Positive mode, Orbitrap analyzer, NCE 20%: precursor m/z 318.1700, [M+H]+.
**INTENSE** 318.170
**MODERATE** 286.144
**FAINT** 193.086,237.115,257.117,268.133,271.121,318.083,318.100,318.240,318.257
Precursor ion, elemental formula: C18H24NO4+. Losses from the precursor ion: CH4O (methanol) to 286.144. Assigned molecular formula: C18H23NO4. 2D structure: COc1cc2c(cc1OC)C1C(O)C(OC)C=C3CCN(C2)C31. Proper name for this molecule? Galanthine.
